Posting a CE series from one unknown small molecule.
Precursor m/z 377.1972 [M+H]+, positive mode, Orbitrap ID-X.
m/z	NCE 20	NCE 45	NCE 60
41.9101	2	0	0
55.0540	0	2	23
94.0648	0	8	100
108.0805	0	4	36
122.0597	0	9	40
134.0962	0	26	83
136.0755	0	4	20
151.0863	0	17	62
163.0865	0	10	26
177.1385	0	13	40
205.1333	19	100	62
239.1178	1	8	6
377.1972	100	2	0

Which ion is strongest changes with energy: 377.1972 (C22H25N4O2+) at the low end, 94.0648 (C6H8N+) at the high end.
Question: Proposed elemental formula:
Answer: C22H24N4O2
Question: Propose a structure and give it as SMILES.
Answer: Cn1ccc(CN2CCC(n3nc(-c4ccccc4)ccc3=O)CC2)cc1=O
